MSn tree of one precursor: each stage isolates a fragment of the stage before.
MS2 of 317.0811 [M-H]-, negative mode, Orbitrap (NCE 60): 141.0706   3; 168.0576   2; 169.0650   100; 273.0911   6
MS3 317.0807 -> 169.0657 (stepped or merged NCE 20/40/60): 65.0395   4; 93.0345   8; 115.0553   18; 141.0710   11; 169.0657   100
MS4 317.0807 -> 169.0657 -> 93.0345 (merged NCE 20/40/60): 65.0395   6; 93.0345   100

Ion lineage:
C20H13O4- -(C8H4O3)-> C12H9O- -(C6H4)-> C6H5O-
Formula: C20H14O4
Class: Benzenoids > Benzene and substituted derivatives > Benzophenones
Smiles: O=C(O)c1ccccc1C(=O)c1ccc(O)c(-c2ccccc2)c1
Name: Fendizoic acid
